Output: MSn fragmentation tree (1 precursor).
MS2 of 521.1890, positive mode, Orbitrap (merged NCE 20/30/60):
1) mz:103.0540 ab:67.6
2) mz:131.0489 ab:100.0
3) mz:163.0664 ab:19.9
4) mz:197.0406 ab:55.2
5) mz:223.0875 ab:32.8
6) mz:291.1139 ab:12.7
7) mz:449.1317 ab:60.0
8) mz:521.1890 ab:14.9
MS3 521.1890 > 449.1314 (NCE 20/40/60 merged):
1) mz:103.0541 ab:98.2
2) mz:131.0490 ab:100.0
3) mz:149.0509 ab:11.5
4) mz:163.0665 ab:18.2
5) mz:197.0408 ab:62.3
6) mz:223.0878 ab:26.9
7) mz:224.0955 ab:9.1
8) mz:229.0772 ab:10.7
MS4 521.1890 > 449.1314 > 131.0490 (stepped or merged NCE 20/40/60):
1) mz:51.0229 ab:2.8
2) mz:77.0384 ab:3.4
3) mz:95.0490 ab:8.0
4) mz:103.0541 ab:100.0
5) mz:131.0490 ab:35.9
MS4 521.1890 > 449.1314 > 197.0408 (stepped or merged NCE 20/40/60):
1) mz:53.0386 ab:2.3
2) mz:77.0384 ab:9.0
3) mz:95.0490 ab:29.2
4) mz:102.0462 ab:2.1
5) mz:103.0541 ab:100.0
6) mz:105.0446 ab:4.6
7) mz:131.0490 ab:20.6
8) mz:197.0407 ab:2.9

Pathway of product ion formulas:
C26H28F3N2O6+ -(C4H8O)-> C22H20F3N2O5+ -(C13H13F3N2O4)-> C9H7O+
C26H28F3N2O6+ -(C4H8O)-> C22H20F3N2O5+ -(C12H13FN2O3)-> C10H7F2O2+
1. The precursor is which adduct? [M+H]+
2. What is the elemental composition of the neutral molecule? C26H27F3N2O6
3. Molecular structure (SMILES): C(O)C(C)(C)c1cc2cc(NC(=O)C3(c4ccc5c(c4)OC(F)(F)O5)CC3)c(F)cc2n1CC(O)CO
4. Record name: Tezacaftor
